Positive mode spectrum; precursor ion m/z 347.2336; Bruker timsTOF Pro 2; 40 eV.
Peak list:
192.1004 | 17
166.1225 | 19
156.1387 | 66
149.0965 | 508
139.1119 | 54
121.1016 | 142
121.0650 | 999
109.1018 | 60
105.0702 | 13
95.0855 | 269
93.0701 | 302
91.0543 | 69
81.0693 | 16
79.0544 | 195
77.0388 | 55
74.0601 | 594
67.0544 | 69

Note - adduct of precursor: [M+H]+. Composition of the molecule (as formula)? C20H30N2O3. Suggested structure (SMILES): COc1cccc(CC(C)NC(=O)NC2CCOC3(CCCC3)C2)c1.
